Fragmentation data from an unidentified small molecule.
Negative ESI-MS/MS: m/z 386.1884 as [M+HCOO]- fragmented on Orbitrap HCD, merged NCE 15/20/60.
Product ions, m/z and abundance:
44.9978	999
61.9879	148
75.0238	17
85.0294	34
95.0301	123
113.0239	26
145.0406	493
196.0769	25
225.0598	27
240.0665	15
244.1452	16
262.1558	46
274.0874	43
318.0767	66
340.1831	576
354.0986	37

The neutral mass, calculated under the [M+HCOO]- assumption, is 386.1884 - 44.9982 = 341.1902 Da.
Elemental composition C20H24FN3O (-0.4 ppm, RDBE 10), picked from 15 formulas within 5 ppm.
Given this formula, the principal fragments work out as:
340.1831 C20H23FN3O-, loss of formic acid from the adduct (CH2O2)
145.0406 C8H5N2O-, loss of C13H20FNO2
95.0301 C6H4F-, loss of C15H21N3O3
Substructure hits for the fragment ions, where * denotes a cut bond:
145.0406 *C1Nc2ccccc2C(=O)N1*
95.0301 *c1cccc(F)c1
Confirmed: CCN(CC)CCN1C(=O)c2ccccc2NC1c1cccc(F)c1 (C20H24FN3O).
